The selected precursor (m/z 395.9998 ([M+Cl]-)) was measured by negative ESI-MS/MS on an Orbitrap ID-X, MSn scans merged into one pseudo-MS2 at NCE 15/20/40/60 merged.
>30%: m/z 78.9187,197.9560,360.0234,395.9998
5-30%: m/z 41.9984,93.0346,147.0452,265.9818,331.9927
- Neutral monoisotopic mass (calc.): 361.0314
- Which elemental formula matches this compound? C17H16BrNO3
- Key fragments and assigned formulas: 360.0234 C17H15BrNO3-; 331.9927 C15H11BrNO3-; 197.9560 C7H5BrNO-; 147.0452 C9H7O2-; 78.9187 Br-
- What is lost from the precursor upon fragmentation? ClH (hydrogen chloride) to 360.0234
- Structure, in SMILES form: O=C(NCC1(O)CCOc2ccccc21)c1cccc(Br)c1
